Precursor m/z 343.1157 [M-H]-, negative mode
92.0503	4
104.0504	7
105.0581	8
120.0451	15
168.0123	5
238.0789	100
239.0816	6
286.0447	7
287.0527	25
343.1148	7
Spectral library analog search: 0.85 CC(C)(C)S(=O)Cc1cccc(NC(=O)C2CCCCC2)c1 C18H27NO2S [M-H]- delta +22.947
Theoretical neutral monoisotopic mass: 344.1228
Deduce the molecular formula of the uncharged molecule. C15H24N2O3S2
What's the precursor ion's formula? C15H23N2O3S2-
Which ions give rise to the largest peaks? 287.0527 C11H15N2O3S2-; 238.0789 C11H14N2O2S-; 105.0581 C7H7N-
Elucidated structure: CC(C)(C)S(=O)Cc1cccc(NS(=O)(=O)N2CCCC2)c1
Which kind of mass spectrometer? Bruker timsTOF Pro 2
Energy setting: stepped 20/40/60 eV
CCS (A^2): 180.1
